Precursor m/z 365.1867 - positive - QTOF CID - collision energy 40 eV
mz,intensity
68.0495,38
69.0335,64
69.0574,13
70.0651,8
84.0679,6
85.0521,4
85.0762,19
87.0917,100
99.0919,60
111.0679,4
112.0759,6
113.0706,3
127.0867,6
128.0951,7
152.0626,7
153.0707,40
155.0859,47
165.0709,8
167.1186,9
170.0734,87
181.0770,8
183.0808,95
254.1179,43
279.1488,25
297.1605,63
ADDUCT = [M+H]+
FORMULA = C22H24N2O3
SMILES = O=C(COc1ccc(-c2ccccc2)cc1)N1CCN(C(=O)C2CC2)CC1
